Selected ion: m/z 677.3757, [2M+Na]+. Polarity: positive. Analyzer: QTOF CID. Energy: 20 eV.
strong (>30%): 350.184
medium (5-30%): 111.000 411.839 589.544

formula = C19H25N3O2
fragments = 350.184 C19H25N3NaO2+
